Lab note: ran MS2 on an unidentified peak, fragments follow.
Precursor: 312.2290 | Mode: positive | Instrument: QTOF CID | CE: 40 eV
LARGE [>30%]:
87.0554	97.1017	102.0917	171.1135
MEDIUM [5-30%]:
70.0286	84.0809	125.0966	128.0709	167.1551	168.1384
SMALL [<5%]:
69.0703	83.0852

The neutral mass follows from [M+H]+ as 312.2290 - 1.0073 = 311.2217 Da.
At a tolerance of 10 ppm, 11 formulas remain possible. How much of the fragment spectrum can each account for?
C9H29N9OS +0.5 ppm, 84%
C16H29N3O3 +2.7 ppm, 100%
C9H26FN9O2 +7.6 ppm, 74%
m/z 167.1551 unexplained by C9H29N9OS; explained by C16H29N3O3 as C10H19N2+.
C16H29N3O3 accounts for the largest share of fragment intensity and is selected (+2.7 ppm, RDBE 4).
Given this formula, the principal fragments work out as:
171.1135 C8H15N2O2+, loss of C8H15NO
168.1384 C10H18NO+, loss of C6H12N2O2
128.0709 C6H10NO2+, loss of C10H20N2O
125.0966 C8H13O+, loss of C8H17N3O2
102.0917 C5H12NO+, loss of C11H18N2O2
97.1017 C7H13+, loss of C9H17N3O3
87.0554 C3H7N2O+, loss of C13H23NO2
Fragment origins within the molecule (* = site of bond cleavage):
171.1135 *CCNC(=O)N1CCOC(C)C1
168.1384 *CCNC(=O)CC1CCCCC1
128.0709 *C(=O)N1CCOC(C)C1
125.0966 *C(=O)CC1CCCCC1
Candidate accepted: CC1CN(C(=O)NCCNC(=O)CC2CCCCC2)CCO1, C16H29N3O3.
